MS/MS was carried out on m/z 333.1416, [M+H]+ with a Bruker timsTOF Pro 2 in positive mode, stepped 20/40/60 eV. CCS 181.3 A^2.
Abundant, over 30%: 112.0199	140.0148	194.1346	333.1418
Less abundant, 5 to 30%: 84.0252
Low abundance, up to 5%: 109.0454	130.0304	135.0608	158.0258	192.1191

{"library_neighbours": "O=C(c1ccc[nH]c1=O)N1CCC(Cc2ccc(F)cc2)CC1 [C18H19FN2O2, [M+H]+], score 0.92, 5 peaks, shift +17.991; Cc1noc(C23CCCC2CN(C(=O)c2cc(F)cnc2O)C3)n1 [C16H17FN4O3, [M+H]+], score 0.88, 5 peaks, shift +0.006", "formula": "C18H18F2N2O2", "fragments": "140.0148 C6H3FNO2+", "smiles": "O=C(c1cc(F)cnc1O)N1CCC(Cc2cccc(F)c2)CC1"}
